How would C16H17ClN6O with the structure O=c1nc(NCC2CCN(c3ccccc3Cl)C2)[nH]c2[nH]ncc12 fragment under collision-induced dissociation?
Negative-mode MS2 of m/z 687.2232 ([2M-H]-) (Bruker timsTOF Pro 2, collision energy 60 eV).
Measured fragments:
mz,Rel. Int. [%],Annotation
150.0421,8,C5H4N5O-
216.0888,8,C10H10N5O-
234.0803,9,
343.1071,100,C16H16ClN6O-
Collision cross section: 266.6
